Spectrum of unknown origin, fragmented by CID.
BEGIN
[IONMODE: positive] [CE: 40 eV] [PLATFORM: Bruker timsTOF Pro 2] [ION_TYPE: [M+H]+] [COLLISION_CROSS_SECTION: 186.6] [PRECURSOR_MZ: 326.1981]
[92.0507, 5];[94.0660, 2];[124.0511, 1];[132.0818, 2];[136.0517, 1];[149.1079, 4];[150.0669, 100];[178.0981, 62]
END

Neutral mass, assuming [M+H]+: 326.1981 - 1.0073 = 325.1908 Da.
Q: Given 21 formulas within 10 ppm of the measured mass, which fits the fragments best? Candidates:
C18H23N5O +1.7 ppm, 100%
C15H24FN5O2 -1.8 ppm, 100%
C16H28N3O2P -3.4 ppm, 100%
C17H28ClN3O -3.9 ppm, 100%
C15H27N5OS -8.6 ppm, 100%
Parsimony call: C18H23N5O (+1.7 ppm, RDBE 10) beats C15H24FN5O2, which covers the fragments equally but needs more heteroatom kinds.
Fragment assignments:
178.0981 C9H12N3O+, loss of C9H12N2
150.0669 C7H8N3O+, loss of C11H16N2
149.1079 C9H13N2+, loss of C9H11N3O
92.0507 C6H6N+, loss of C12H18N4O
Fragment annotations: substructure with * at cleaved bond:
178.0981 *C(=O)Nc1cc(C2CCC2)nn1C
150.0669 *NC(=O)N(*)Cc1cccnc1
149.1079 *N(Cc1cccnc1)C1CC1
92.0507 *Cc1cccnc1
Conclusion: 3-(3-cyclobutyl-1-methyl-1H-pyrazol-5-yl)-1-cyclopropyl-1-[(pyridin-3-yl)methyl]urea, C18H23N5O, Cn1nc(C2CCC2)cc1NC(=O)N(Cc1cccnc1)C1CC1.
